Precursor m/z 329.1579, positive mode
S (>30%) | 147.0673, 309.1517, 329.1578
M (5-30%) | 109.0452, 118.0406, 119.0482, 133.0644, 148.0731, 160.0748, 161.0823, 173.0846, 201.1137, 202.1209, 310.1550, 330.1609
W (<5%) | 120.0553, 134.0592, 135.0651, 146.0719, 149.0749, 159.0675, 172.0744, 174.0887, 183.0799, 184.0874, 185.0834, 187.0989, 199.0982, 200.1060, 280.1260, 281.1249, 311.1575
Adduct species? [M+H]+. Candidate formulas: C13H16N10O (-0.7 ppm), C18H18F2N4 (+2.0 ppm), C10H17FN10O2 (-4.2 ppm), C17H22F2O4 (+6.1 ppm); 47 CHNOPSFCl formulas within 10 ppm. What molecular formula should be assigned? C18H18F2N4. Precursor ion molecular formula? C18H19F2N4+. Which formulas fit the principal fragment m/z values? 309.1517 C18H18FN4+, 173.0846 C9H9N4+, 161.0823 C8H9N4+, 160.0748 C8H8N4+, 147.0673 C7H7N4+. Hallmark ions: 109.0452 = fluorobenzyl. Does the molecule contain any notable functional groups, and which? benzene ring, piperidine, pyrimidine, aryl fluoride. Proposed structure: FC(c1ccccc1F)C1CCN(c2ncnc3[nH]ccc23)CC1. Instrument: Bruker timsTOF Pro 2. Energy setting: 40 eV. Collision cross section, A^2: 179.3.
